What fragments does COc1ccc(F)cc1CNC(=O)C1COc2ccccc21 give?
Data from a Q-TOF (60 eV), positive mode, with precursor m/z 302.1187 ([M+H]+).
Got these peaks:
#M/Z,Relative intensity,assignment
109.0456,999,C7H6F+
91.0547,109,C7H7+
89.0388,36,C7H5+
83.0292,353,C5H4F+
CCS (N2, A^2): 166.0
